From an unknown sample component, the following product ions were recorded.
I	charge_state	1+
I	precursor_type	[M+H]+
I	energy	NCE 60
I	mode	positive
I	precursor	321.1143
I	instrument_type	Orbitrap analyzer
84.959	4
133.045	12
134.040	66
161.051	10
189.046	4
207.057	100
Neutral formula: C18H13FN4O. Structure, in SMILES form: c1(-c2noc(-c3cc(-c4ccc(F)cc4)n[nH]3)n2)ccccc1C.
